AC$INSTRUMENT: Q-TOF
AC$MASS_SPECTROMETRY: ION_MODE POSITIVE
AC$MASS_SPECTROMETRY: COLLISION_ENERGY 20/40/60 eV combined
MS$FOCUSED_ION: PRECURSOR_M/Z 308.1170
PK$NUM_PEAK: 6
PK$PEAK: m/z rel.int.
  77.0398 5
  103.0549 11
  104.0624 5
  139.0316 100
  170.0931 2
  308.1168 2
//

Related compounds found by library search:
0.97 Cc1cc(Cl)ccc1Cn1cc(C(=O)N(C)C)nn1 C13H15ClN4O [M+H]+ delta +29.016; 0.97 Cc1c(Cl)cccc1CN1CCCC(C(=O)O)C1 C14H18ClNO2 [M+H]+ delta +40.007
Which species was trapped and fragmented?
[M+H]+
Provide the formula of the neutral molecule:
C15H18ClN3O2
Fragment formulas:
139.0316 C8H8Cl+, 104.0624 C8H8+, 103.0549 C8H7+, 77.0398 C6H5+
So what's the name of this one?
8-[(4-chloro-2-methylphenyl)methyl]-octahydro-1H-[1,4]diazino[1,2-a]pyrazine-3,4-dione
SMILES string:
Cc1cc(Cl)ccc1CN1CCN2C(=O)C(=O)NCC2C1
